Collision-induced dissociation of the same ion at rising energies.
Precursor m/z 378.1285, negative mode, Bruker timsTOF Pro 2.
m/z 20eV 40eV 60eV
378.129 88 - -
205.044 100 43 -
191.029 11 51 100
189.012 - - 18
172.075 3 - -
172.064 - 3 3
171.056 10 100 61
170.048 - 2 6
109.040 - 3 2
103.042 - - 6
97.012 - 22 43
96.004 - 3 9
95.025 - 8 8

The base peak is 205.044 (C10H9N2OS-) when the collision energy is low and 191.029 (C9H7N2OS-) when it is high.
ADDUCT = [M-H]-
FORMULA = C21H21N3O2S
SMILES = O=C(COc1ncnc2sc3c(c12)CCC3)NC1CCCc2ccccc21
